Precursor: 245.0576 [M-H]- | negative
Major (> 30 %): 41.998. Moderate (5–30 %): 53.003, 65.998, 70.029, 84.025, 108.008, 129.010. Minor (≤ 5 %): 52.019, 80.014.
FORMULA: C9H11FN2O5
FRAGMENTS: 129.010 C7HN2O-; 108.008 C5H2NO2-; 53.003 C3HO-; 41.998 CNO-
CLASS: Nucleosides, nucleotides, and analogues / 5-deoxyribonucleosides
NAME: doxifluridine
SMILES: C1(O)C(O)C(C)OC1n1cc(F)c(=O)[nH]c1=O
INSTRUMENT: Orbitrap ID-X
COLLISION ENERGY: 60% (normalized)
